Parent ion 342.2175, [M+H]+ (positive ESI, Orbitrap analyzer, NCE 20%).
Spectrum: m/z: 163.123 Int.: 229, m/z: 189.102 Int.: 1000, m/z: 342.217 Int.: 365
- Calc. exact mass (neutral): 341.2103
- what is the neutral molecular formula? C20H27N3O2
- Annotation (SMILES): O=C(Nc1ccccc1N1CCCC1)NC1C2CCOC2C12CCC2
